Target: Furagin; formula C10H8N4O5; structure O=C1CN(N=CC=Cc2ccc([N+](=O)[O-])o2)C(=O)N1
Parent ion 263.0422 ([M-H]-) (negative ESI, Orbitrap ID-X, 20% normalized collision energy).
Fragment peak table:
BEGIN PEAKS
41.9980:100% CNO-
263.0412:29% C10H7N4O5-
45.9929:9% NO2-
99.0194:9% C3H3N2O2-
178.0250:5% C7H4N3O3-
173.0349:3% C9H5N2O2-
220.0355:3% C9H6N3O4-
134.0241:2% C7H4NO2-
END PEAKS
